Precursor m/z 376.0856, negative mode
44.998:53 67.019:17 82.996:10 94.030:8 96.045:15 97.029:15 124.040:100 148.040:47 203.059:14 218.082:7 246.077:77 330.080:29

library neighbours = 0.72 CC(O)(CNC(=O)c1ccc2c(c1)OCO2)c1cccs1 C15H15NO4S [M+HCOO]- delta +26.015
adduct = [M+HCOO]-
formula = C17H17NO4S
fragments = 330.080 C17H16NO4S-; 246.077 C13H12NO4-; 124.040 C6H6NO2-; 97.029 C5H5O2-; 67.019 C4H3O-
smiles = o1ccc(C(O)(CNC(=O)c2cc(C)oc2C)c2cccs2)c1
instrument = Orbitrap ID-X, MSn scans merged into one pseudo-MS2
collision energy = NCE 15/20/40/60 merged
